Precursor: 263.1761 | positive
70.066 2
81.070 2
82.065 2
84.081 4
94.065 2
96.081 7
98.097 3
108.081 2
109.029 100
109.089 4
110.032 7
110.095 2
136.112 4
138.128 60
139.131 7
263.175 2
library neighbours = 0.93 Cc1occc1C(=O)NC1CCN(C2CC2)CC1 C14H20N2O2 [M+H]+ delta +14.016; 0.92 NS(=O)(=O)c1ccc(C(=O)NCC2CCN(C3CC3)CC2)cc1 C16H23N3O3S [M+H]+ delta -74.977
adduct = [M+H]+
formula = C15H22N2O2
fragments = 138.128 C9H16N+; 109.029 C6H5O2+; 96.081 C6H10N+
diagnostic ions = 84.081 = tetrahydropyridinium (piperidine type)
groups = amide, tertiary amine, piperidine, furan
smiles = Cc1ccoc1C(=O)NCC1CCN(C2CC2)CC1
instrument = Bruker timsTOF Pro 2
collision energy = 40 eV
ccs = 158.6
